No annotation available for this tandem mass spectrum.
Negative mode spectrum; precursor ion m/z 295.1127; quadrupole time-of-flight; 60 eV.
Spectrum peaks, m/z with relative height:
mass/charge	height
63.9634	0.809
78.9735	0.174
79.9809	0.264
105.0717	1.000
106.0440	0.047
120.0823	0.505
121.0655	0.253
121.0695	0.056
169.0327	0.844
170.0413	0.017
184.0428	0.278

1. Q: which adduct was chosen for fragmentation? [M-H]-
2. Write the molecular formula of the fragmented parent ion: C14H19N2O3S-
3. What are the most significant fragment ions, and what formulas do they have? 184.0428 C8H10NO2S-; 169.0327 C8H9O2S-; 105.0717 C8H9-; 79.9809 H2NO2S-; 63.9634 O2S-
4. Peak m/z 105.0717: C8H9-
5. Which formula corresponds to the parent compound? C14H20N2O3S
6. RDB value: 6
7. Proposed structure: CCc1ccc(S(=O)(=O)NC2CCCC2C(N)=O)cc1
